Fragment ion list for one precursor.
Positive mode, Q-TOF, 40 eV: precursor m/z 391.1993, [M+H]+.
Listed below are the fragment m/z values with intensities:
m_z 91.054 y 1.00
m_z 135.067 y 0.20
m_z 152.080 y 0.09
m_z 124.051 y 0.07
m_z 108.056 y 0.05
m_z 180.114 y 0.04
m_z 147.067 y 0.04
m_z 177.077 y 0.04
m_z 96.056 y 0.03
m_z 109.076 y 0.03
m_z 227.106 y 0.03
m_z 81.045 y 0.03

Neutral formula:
C20H22N8O
Molecule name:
3-(1-benzyl-3,5-dimethyl-1H-pyrazol-4-yl)-4-{[1,2,3,4]tetrazolo[1,5-a]pyrazin-8-yl}morpholine
Propose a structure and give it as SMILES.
c1cnc(N2CCOCC2c2c(C)nn(Cc3ccccc3)c2C)c2nnnn12
